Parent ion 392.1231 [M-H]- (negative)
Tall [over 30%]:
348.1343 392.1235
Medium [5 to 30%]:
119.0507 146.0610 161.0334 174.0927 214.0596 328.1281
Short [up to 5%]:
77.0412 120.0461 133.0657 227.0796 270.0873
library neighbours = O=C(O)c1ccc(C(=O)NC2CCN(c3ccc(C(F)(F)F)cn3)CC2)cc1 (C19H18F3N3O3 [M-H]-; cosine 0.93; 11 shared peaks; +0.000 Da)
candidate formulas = C19H18F3N3O3 (+0.9 ppm), C14H19ClF3N7O (+3.1 ppm), C14H24ClF4N3OS (+9.9 ppm); 139 CHNOPSFCl formulas within 10 ppm
formula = C19H18F3N3O3
fragments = 348.1343 C18H17F3N3O-, 214.0596 C9H7F3N3-, 174.0927 C11H12NO-, 161.0334 C6H4F3N2-, 146.0610 C9H8NO-
smiles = O=C(O)c1cccc(C(=O)NC2CCN(c3ccc(C(F)(F)F)cn3)CC2)c1
instrument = Bruker timsTOF Pro 2
collision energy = stepped 20/40/60 eV
ccs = 205.2
